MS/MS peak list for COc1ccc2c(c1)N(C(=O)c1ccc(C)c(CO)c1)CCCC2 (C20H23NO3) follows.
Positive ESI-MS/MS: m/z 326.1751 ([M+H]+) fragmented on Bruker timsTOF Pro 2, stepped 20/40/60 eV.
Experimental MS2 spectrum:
strong (>30%): 103.0547 [C8H7+] 135.0809 [C9H11O+] 149.0601 [C9H9O2+] 326.1757 [C20H24NO3+]
medium (5-30%): 77.0393 [C6H5+] 91.0547 [C7H7+] 105.0702 [C8H9+] 121.0659 [C8H9O+] 131.0497 [C9H7O+] 133.0651 [C9H9O+]
weak (<5%): 79.0549 [C6H7+] 119.0497 [C8H7O+] 161.0963 [C11H13O+] 308.1655 [C20H22NO2+]
